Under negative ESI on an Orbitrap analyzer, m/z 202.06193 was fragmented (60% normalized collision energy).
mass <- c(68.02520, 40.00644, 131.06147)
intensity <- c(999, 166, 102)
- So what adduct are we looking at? [M-H]-
- Anyone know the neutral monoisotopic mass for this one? 203.0695
- Candidate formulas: C10H9N3O2 (-1.3 ppm), C7H13ClF3N (+1.7 ppm), C5H10ClN7 (+2.9 ppm)
- What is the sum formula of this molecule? C10H9N3O2
- Assigned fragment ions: 68.02520 C2H2N3-
- functional_groups: carboxylic acid, benzene ring
- Suggested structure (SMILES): C(c1ccccc1C(=O)O)n1cncn1
